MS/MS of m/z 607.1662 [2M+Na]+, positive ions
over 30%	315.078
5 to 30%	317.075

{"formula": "C14H16N2O3S", "instrument": "Bruker timsTOF Pro 2", "collision_energy": "stepped 20/40/60 eV", "ccs": "235.1"}
